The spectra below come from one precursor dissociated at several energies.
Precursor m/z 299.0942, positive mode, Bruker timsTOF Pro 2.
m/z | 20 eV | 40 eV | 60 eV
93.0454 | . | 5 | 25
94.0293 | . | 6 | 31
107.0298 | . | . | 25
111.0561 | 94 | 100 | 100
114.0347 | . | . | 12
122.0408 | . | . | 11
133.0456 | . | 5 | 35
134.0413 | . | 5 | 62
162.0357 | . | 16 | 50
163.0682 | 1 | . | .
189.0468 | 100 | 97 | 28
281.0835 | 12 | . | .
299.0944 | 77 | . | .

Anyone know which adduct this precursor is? [M+H]+
Determine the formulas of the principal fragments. 281.0835 C15H10FN4O+; 189.0468 C10H6FN2O+; 94.0293 C5H4NO+
Candidate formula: C15H11FN4O2
Assigned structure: O=C(Nc1ncccc1O)c1c[nH]nc1-c1ccccc1F
